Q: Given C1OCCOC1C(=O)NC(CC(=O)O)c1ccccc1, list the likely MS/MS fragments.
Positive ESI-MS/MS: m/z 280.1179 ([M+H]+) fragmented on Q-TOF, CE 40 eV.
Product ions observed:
HIGH [>30%]: 79.0553 [C6H7+], 87.0449 [C4H7O2+], 107.0501 | MID [5-30%]: 77.0395 [C6H5+], 103.0547 [C8H7+], 106.0659 [C7H8N+], 131.0504 [C9H7O+] | LOW [<5%]: 132.0655 [C5H10NO3+]
